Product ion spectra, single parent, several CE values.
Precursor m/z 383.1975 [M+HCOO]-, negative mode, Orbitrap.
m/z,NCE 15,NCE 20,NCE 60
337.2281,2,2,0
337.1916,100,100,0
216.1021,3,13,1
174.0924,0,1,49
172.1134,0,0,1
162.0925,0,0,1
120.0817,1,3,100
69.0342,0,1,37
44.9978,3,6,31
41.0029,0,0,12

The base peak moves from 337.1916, C21H25N2O2-, at the lowest energy to 120.0817, C8H10N-, at the highest.
FRAGMENTS: 337.1916 C21H25N2O2-; 216.1021 C13H14NO2-; 174.0924 C11H12NO-; 120.0817 C8H10N-; 69.0342 C4H5O-; 41.0029 C2HO-
FORMULA: C21H26N2O2
SMILES: Cc1ccc(NC(=O)CCCC(=O)Nc2ccc(C)c(C)c2)cc1C
